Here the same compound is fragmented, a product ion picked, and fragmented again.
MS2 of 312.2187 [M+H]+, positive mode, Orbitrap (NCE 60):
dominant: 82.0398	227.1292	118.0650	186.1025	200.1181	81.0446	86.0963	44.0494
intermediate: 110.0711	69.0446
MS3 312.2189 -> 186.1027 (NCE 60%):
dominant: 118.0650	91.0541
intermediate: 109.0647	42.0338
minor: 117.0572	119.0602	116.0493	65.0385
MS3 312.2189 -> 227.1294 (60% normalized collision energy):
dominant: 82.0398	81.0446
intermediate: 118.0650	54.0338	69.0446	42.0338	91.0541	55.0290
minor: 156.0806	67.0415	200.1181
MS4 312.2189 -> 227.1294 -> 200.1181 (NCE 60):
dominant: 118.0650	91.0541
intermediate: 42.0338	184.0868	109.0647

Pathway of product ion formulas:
C18H26N5+ -(C7H14N2)-> C11H12N3+
C18H26N5+ -(C5H11N)-> C13H15N4+ -(CHN)-> C12H14N3+
Predicted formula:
C18H25N5
What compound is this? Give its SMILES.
CCCN1CCN(c2nc(-c3cccc(C)c3)nnc2C)CC1
